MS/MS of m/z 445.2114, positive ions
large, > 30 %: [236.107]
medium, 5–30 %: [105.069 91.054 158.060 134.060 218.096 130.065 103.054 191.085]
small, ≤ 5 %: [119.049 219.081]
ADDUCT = [M+H]+
FORMULA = C27H28N2O4
CLASS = Organic acids and derivatives / Carboxylic acids and derivatives
GROUPS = amide, lactam, methoxy, benzene ring
SMILES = c1cccc2c1C(=O)N(C(Cc1ccccc1)C(=O)NCCc1ccc(OC)c(OC)c1)C2
INSTRUMENT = Orbitrap ID-X
COLLISION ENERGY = 60% (normalized)
